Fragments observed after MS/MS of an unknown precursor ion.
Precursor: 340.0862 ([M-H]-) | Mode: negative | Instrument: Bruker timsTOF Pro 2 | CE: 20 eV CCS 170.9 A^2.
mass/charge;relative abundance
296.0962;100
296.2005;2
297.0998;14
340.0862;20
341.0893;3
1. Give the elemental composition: C15H19NO6S
2. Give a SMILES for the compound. O=C(O)CC1CCCCN1S(=O)(=O)c1cccc2c1OCCO2
